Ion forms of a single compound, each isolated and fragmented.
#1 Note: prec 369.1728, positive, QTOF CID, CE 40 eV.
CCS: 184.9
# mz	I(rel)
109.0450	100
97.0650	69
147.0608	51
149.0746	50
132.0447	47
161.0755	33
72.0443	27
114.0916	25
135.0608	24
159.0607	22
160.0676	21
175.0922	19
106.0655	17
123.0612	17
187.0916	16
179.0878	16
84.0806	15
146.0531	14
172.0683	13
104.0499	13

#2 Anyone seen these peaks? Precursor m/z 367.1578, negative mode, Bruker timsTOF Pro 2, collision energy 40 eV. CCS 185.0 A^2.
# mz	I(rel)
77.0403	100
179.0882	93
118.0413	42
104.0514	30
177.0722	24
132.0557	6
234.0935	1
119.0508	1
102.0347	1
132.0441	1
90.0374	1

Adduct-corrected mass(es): 368.1655 from 369.1728 as [M+H]+, 368.1651 from 367.1578 as [M-H]-.
- Formula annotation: C20H21FN4O2
- Note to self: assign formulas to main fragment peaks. from the [M+H]+ precursor, 161.0755 C11H10F+, 149.0746 C10H10F+, 147.0608 C10H8F+, 109.0450 C7H6F+, 97.0650 C6H9O+
- Inferred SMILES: C1CC(CNC(=O)Cn2nnc3ccccc32)(c2cccc(F)c2)CCO1
- Structure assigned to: 2-(1H-1,2,3-benzotriazol-1-yl)-N-{[4-(3-fluorophenyl)oxan-4-yl]methyl}acetamide
